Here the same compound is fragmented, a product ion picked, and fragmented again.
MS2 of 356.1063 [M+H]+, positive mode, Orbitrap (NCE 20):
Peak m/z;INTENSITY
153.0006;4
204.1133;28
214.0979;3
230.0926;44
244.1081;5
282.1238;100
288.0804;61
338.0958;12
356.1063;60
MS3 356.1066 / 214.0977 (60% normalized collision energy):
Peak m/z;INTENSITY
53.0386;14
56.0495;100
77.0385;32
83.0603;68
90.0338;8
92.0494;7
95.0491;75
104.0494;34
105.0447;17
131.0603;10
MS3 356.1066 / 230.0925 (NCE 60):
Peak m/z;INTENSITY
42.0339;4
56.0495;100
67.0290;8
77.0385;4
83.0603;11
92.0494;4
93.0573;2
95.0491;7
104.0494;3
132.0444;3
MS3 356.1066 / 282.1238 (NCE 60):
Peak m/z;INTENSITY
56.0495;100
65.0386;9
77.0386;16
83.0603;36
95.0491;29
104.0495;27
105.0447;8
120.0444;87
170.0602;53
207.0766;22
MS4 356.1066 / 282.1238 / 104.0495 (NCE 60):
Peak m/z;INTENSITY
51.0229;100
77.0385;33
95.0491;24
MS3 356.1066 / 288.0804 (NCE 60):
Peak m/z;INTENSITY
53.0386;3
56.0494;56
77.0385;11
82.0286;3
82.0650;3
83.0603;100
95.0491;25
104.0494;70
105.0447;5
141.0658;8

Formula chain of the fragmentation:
C18H18N3O3S+, minus C6H6O2S gives C12H12N3O+
C18H18N3O3S+, minus C6H6OS gives C12H12N3O2+
C18H18N3O3S+, minus C2H2OS gives C16H16N3O2+
C18H18N3O3S+, minus C4H4O gives C14H14N3O2S+
Question: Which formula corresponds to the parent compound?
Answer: C18H17N3O3S
Question: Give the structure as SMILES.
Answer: Cc1c(N2C(=O)CSC2c2ccco2)c(=O)n(-c2ccccc2)n1C
